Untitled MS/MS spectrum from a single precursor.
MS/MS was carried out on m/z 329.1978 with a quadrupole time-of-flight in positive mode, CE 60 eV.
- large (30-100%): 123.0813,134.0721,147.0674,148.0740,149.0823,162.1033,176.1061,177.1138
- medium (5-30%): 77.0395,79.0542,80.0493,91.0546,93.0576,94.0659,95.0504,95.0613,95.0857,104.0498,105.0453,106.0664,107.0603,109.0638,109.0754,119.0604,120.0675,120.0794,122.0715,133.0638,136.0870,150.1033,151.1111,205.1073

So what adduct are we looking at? [M+H]+. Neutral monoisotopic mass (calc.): 328.1899. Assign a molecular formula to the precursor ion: C18H25N4O2+. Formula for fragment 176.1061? C11H14NO+. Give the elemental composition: C18H24N4O2. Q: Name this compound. 2-(2,5-dimethylfuran-3-yl)-1-[3-(ethylamino)-5H,6H,7H,8H-pyrido[4,3-c]pyridazin-6-yl]propan-1-one. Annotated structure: CCNc1cc2c(nn1)CCN(C(=O)C(C)c1cc(C)oc1C)C2.
